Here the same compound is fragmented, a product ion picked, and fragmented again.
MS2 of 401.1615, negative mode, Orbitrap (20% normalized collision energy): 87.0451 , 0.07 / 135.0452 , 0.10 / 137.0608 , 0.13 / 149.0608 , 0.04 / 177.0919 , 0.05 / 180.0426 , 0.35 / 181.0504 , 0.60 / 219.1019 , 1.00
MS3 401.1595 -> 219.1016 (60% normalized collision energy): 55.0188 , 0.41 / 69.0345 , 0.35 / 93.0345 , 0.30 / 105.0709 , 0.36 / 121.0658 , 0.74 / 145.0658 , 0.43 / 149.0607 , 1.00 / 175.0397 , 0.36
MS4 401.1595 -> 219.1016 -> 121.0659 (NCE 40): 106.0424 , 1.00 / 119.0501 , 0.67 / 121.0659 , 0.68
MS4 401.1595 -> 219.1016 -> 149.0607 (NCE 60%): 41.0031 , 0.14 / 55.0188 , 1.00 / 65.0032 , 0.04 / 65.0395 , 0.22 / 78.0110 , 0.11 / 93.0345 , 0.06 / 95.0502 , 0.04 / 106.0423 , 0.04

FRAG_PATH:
C22H25O7- -(C9H10O4)-> C13H15O3- -(C5H6O2)-> C8H9O-
C22H25O7- -(C9H10O4)-> C13H15O3- -(C4H6O)-> C9H9O2-
- Fragmented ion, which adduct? [M-H]-
- Which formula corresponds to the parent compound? C22H26O7
- Translate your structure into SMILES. c1c(OC)cc(C)c(C(=O)OC2(C)C(=O)C3=C(C=C(CCC)OC3)CC2O)c1O
